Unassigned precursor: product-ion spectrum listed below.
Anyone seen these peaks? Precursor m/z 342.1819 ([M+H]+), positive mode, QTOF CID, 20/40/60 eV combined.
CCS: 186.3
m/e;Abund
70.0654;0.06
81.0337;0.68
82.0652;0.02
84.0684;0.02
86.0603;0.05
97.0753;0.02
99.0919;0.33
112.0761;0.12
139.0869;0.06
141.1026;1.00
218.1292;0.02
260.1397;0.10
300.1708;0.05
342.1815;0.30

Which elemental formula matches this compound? C19H23N3O3
Notes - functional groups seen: amide; tertiary amine; benzene ring; piperazine; furan
Please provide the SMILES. N1(CC(=O)N(Cc2ccco2)c2ccccc2)CCN(C(C)=O)CC1
Which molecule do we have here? 2-(4-acetylpiperazin-1-yl)-N-[(furan-2-yl)methyl]-N-phenylacetamide
